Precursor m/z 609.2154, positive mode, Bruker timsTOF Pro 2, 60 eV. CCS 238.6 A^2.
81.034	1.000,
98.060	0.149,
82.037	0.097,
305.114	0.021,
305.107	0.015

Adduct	[2M+H]+
Neutral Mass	304.1035
Formula	C13H15F3N2O3
Groups	amide; lactam; furan; trifluoromethyl
Smiles	CN1C(=O)CCC1C(=O)N(Cc1ccco1)CC(F)(F)F
